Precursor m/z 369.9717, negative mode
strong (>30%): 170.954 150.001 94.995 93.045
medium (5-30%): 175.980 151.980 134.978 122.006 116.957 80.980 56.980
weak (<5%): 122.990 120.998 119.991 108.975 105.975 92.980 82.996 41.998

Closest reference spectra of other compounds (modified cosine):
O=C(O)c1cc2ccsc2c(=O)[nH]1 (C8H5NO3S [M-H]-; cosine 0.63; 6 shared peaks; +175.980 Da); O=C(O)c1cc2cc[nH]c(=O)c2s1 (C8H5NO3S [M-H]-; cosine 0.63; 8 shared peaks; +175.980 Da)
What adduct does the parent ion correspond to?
[M-H]-
Give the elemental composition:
C13H10ClN3O4S2
Interpreted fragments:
150.001 C7H4NOS-; 116.957 C4H2ClS-; 93.045 C5H5N2-
Classification:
Organic acids and derivatives > Carboxylic acids and derivatives > Amino acids, peptides, and analogues
Compound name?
Lornoxicam
In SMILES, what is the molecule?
CN1C(C(=O)Nc2ccccn2)=C(O)c2sc(Cl)cc2S1(=O)=O
Instrument:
Orbitrap ID-X
Collision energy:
NCE 60%
